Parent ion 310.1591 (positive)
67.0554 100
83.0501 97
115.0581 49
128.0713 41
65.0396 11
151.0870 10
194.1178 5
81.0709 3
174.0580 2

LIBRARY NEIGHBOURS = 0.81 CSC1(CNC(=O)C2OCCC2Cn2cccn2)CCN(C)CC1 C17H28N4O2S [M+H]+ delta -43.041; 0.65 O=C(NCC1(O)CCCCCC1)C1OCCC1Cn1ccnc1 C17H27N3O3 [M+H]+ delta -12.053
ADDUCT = [M+H]+
FORMULA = C15H23N3O2S
PRECURSOR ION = C15H24N3O2S+
SMILES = CSC1(CNC(=O)C2OCCC2Cn2cccn2)CCC1
NAME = rac-(2R,3R)-N-{[1-(methylsulfanyl)cyclobutyl]methyl}-3-[(1H-pyrazol-1-yl)methyl]oxolane-2-carboxamide
INSTRUMENT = Bruker timsTOF Pro 2
COLLISION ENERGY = 40 eV
CCS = 169.8
